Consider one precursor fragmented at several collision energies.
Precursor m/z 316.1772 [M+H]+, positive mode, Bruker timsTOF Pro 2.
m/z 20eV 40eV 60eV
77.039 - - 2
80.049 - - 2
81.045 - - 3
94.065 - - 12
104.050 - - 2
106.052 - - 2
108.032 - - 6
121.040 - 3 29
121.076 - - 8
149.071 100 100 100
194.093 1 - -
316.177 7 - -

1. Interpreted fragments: 149.071 C8H9N2O+; 121.040 C6H5N2O+; 94.065 C6H8N+
2. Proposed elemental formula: C16H21N5O2
3. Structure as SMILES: Cc1noc(C2CCN(C(=O)c3cnn4c3CCCC4)CC2)n1
